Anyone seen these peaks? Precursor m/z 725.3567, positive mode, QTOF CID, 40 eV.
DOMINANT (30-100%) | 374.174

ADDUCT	[2M+Na]+
FORMULA	C22H25NO3
PRECURSOR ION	C44H50N2NaO6+
